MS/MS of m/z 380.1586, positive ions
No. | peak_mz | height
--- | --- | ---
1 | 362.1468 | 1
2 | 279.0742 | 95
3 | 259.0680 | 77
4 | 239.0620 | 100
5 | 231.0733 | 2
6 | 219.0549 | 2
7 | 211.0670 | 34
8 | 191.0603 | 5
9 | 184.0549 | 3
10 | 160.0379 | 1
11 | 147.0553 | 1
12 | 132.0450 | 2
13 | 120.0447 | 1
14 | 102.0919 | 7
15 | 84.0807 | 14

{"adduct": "[M+H]+", "formula": "C19H20F3N3O2", "fragments": "279.0742 C14H10F3N2O+, 259.0680 C14H9F2N2O+, 239.0620 C14H8FN2O+, 211.0670 C13H8FN2+, 191.0603 C13H7N2+, 102.0919 C5H12NO+, 84.0807 C5H10N+", "groups": "amide; alcohol; aniline nitrogen; benzene ring; pyridine; pyrrolidine; trifluoromethyl", "name": "{1-[2-({[2-(trifluoromethyl)pyridin-3-yl]methyl}amino)benzoyl]pyrrolidin-2-yl}methanol", "smiles": "O=C(c1ccccc1NCc1cccnc1C(F)(F)F)N1CCCC1CO", "instrument": "Bruker timsTOF Pro 2", "collision_energy": "40 eV", "ccs": "181.3"}
